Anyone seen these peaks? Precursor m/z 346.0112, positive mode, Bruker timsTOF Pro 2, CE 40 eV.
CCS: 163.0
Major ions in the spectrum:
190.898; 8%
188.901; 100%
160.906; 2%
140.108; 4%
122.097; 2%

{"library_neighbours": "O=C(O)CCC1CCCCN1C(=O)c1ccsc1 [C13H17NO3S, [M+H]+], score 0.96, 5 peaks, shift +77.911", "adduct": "[M+H]+", "formula": "C13H16BrNO3S", "groups": "carboxylic acid; amide; piperidine; thiophene; aryl bromide", "smiles": "O=C(O)CCC1CCCCN1C(=O)c1sccc1Br", "name": "3-[1-(3-bromothiophene-2-carbonyl)piperidin-2-yl]propanoic acid"}
